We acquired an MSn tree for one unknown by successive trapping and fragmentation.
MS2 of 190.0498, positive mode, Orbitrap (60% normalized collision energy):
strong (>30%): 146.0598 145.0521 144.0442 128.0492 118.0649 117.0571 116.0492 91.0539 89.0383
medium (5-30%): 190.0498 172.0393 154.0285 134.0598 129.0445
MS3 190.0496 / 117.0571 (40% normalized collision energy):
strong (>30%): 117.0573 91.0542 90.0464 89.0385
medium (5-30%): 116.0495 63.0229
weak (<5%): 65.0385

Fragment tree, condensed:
C10H8NO3+, minus C2HO3 gives C8H7N+
{"adduct": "[M+H]+", "formula": "C10H7NO3", "class": "Quinolines and derivatives / Quinoline carboxylic acids", "smiles": "O=C(O)c1ccc(O)c2ncccc12"}
